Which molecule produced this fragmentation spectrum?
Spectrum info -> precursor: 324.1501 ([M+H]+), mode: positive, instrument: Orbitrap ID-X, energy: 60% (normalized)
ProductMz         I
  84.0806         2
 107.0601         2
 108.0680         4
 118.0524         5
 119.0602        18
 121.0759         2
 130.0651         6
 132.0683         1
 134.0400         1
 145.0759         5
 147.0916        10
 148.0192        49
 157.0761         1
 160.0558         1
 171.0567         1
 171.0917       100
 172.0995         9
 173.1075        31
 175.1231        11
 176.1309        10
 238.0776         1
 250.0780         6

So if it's [M+H]+, the molecule itself is 324.1501 - 1.0073 = 323.1428 Da.
Mass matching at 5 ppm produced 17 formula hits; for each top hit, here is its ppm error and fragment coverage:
C19H18FN3O -1.8 ppm, 100%
C22H17N3 +1.8 ppm, 81%
C12H15F2N9 +3.0 ppm, 82%
C14H21N5O2S +3.8 ppm, 82%
m/z 148.0192 is explained by C19H18FN3O as C8H3FNO+; no subformula of C12H15F2N9 matches it.
We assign C19H18FN3O, which fits the MS/MS peaks best (-1.8 ppm; RDBE = 12).
The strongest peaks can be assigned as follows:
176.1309 C11H16N2+, loss of C8H3FNO
175.1231 C11H15N2+, loss of C8H4FNO
173.1075 C11H13N2+, loss of C8H6FNO
171.0917 C11H11N2+, loss of C8H8FNO
148.0192 C8H3FNO+, loss of C11H16N2
147.0916 C9H11N2+, loss of C10H8FNO
119.0602 C7H7N2+, loss of C12H12FNO
Explained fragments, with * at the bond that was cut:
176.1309 *Nc1ccccc1N1CCCCC1
175.1231 *Nc1ccccc1N1CCCCC1
173.1075 *Nc1ccccc1N1CCCCC1
148.0192 *C(=O)c1ccc(C#N)cc1F
All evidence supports C19H18FN3O with the connectivity c1(C#N)ccc(C(=O)Nc2ccccc2N2CCCCC2)c(F)c1.
